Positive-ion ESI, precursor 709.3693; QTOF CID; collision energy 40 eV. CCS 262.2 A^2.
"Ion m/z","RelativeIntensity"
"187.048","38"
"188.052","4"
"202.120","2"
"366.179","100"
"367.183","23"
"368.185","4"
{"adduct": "[2M+Na]+", "formula": "C19H25N3O3", "precursor_ion": "C38H50N6NaO6+", "groups": "urea, pyridine, piperidine, furan", "smiles": "Cc1ccc(C2CC(C)CCN2C(=O)Nc2c(C)ccn(C)c2=O)o1"}
